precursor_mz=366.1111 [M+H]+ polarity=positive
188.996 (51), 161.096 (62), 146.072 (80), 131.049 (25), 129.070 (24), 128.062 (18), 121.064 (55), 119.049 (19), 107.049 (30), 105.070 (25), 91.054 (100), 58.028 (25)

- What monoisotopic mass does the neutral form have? 365.1045
- Candidate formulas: C16H19N3O5S (-2.0 ppm), C15H17FN5O3P (-4.1 ppm), C13H21Cl2N5O3 (+4.6 ppm); 53 CHNOPSFCl formulas within 5 ppm
- Which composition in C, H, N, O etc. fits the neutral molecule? C16H19N3O5S
- Give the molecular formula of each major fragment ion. 188.996 C5H5N2O4S+, 161.096 C11H13O+, 131.049 C9H7O+, 129.070 C10H9+, 121.064 C8H9O+, 107.049 C7H7O+, 105.070 C8H9+, 91.054 C7H7+
- Diagnostic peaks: 91.054 = benzyl/tropylium
- Please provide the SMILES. COc1cccc(C2CCCN2S(=O)(=O)c2cnn(CC(=O)O)c2)c1
- Instrument: Orbitrap ID-X
- Which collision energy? 60% (normalized)
